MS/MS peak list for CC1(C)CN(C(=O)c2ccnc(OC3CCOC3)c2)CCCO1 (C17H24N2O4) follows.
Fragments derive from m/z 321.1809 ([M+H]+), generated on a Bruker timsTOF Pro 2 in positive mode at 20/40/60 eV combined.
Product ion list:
71.050[4]
78.034[4]
84.081[4]
94.029[8]
95.037[4]
96.045[12]
112.112[5]
122.024[22]
147.056[4]
180.066[3]
251.139[100]
321.181[52]
CCS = 180.9
